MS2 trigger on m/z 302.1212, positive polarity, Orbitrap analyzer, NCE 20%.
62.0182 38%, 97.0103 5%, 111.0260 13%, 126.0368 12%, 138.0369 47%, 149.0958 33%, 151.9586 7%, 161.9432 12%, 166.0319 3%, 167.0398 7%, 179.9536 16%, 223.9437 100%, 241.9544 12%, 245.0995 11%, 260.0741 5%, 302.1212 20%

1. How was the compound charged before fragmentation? [M+H-H2O]+
2. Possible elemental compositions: C8H23FN5O3PS (+0.5 ppm), C17H21NO3S (+0.9 ppm), C12H24F3NOS2 (-2.0 ppm), C14H19F2NO5 (+4.3 ppm), C8H22ClN5O6 (-4.3 ppm); 20 CHNOPSFCl formulas within 5 ppm
3. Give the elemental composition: C17H21NO3S
4. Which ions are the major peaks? 149.0958 C10H13O+, 138.0369 C7H8NS+, 111.0260 C6H7S+
5. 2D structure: C(C)(C)c1ccc(OCC(=O)NCC(O)c2cccs2)cc1
